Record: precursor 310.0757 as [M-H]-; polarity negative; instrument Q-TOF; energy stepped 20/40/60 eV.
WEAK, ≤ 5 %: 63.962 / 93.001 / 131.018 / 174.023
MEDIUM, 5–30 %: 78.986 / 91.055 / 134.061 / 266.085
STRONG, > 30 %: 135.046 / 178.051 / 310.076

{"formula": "C14H17NO5S", "smiles": "O=C(Cc1cccc(C(=O)O)c1)NC1CCCS(=O)(=O)C1"}
